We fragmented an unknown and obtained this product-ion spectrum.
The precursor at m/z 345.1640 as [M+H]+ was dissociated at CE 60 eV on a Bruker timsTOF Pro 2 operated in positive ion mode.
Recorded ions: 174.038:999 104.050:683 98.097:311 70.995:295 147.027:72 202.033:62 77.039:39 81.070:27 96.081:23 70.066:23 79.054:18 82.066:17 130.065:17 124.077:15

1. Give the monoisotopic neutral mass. 344.1558
2. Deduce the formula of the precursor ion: C19H25N2O2S+
3. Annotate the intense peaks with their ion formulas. 202.033 C11H8NOS+, 174.038 C10H8NS+, 104.050 C7H6N+, 98.097 C6H12N+, 77.039 C6H5+
4. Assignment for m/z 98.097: C6H12N+
5. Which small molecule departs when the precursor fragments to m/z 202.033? C8H17NO
6. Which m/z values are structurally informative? 77.039 = phenyl
7. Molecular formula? C19H24N2O2S
8. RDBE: 9
9. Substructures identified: amide, benzene ring, piperidine, thiazole
10. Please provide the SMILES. CCOC1CCN(C(=O)Cc2csc(-c3ccccc3)n2)CC1C
